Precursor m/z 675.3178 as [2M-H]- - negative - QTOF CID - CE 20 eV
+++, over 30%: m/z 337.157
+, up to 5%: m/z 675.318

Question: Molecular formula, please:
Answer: C20H22N2O3
Question: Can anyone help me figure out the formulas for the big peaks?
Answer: 337.157 C20H21N2O3-
Question: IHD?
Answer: 11
